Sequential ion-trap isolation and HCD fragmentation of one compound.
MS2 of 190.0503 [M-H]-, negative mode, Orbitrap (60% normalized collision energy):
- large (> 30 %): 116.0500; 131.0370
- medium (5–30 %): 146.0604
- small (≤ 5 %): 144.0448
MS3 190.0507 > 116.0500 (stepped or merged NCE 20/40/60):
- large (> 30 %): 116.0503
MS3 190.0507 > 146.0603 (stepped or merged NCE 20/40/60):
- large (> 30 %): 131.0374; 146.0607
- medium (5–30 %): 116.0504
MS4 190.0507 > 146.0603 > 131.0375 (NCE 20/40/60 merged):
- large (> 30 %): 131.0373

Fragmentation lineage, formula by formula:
C10H8NO3- -(C2H2O3)-> C8H6N-
C10H8NO3- -(CO2)-> C9H8NO- -(CH3)-> C8H5NO-
1. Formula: C10H9NO3
2. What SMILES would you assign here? c1ccc2c(c1)CC(=O)N2CC(=O)O
